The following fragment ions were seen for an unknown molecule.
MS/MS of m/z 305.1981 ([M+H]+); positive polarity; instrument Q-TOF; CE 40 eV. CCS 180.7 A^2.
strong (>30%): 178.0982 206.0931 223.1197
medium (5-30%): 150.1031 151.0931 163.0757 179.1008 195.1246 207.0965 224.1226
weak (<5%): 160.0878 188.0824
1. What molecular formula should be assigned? C16H24N4O2
2. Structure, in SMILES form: c1(OC2CCCCC2)cncc(N2CC(C)C(C(N)=O)C2)n1
